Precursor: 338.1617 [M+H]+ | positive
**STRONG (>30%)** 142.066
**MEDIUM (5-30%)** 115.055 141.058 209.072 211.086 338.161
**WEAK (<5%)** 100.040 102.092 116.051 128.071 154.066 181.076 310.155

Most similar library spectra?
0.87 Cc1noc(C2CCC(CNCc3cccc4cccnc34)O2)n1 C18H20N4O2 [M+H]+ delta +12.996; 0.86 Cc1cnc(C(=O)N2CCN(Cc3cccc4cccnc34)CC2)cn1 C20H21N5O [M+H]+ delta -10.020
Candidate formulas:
C15H28FNO2S2 (-0.4 ppm), C18H19N5O2 (+1.6 ppm), C17H24ClN3O2 (-3.8 ppm), C13H20ClN9 (+4.2 ppm); 38 CHNOPSFCl formulas within 10 ppm
Which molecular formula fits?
C18H19N5O2
Q: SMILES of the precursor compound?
n1(Cc2ccc3ncccc3c2)cc(C(=O)N2CCC(OC)C2)nn1
MS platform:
Bruker timsTOF Pro 2
CE:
stepped 20/40/60 eV
Collision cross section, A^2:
183.4
